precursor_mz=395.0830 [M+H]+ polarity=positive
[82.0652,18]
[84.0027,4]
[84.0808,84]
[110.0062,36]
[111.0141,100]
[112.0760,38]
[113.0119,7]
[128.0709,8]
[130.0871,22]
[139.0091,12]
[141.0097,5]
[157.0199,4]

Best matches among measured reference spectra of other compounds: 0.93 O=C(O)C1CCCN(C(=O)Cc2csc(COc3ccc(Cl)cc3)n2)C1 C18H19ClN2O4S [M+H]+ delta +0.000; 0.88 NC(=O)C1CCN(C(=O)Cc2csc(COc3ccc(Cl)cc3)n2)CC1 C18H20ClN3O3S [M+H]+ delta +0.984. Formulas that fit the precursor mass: C18H19ClN2O4S (+0.8 ppm), C14H29Cl2O2PS2 (+8.5 ppm), C17H18ClF3O5 (-9.5 ppm); 213 CHNOPSFCl formulas within 10 ppm. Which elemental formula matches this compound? C18H19ClN2O4S. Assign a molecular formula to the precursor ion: C18H20ClN2O4S+. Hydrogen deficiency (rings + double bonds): 10. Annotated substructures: carboxylic acid, amide, benzene ring, pyrrolidine, thiazole, aryl chloride. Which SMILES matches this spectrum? CC1(C(=O)O)CCN(C(=O)Cc2csc(COc3ccc(Cl)cc3)n2)C1. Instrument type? Bruker timsTOF Pro 2. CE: 60 eV. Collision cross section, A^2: 195.0.
